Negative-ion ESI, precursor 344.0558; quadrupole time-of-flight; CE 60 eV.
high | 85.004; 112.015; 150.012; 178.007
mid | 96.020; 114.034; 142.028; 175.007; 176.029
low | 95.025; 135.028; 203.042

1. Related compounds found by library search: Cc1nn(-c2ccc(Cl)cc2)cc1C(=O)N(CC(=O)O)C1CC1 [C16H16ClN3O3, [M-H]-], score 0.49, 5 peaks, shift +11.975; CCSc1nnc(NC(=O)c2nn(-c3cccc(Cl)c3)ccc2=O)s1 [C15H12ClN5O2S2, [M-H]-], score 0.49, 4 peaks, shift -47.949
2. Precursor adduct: [M-H]-
3. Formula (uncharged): C15H12ClN5O3
4. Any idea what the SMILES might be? O=C(c1n[nH]cc1[N+](=O)[O-])N1CCn2c(cc3cc(Cl)ccc32)C1
